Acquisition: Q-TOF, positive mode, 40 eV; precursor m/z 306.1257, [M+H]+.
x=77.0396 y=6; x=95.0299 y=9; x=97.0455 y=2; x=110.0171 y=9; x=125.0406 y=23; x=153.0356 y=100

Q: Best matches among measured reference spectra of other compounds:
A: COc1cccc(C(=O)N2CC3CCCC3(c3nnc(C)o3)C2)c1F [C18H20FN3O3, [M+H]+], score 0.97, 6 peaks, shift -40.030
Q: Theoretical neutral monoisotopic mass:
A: 305.1176
Q: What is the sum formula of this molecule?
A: C15H16FN3O3
Q: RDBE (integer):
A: 9
Q: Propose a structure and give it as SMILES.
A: n1oc(C2CCN(C(=O)c3cccc(OC)c3F)C2)nc1C
